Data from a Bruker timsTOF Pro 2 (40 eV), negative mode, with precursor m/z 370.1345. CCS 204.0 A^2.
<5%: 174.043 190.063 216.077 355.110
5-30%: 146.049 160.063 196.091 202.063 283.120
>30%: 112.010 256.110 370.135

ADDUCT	[M-H]-
FORMULA	C18H21N5O2S
SMILES	Cc1csc(NC2CCN(C(=O)c3ccc4[nH]c(=O)n(C)c4c3)CC2)n1
